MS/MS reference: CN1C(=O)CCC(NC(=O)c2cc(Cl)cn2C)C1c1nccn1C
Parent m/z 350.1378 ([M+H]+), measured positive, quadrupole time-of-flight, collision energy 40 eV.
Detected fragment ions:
mz,intensity
142.0059,100
83.0603,15
192.1132,11
204.0773,11
109.0764,8
236.0588,7
176.0824,5
191.1295,5
164.1188,4
114.0109,4
150.1035,3
174.1026,3
95.0611,3
160.0876,2
CCS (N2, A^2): 185.4
